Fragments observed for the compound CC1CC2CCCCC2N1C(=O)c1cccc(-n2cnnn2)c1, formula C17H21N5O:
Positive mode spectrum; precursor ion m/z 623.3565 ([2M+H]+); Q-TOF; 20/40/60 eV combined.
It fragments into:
# +++ (> 30 %)
145.040	284.177	312.182
# ++ (5–30 %)
162.067
# + (≤ 5 %)
81.071	117.045	123.117	188.083
CCS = 246.3
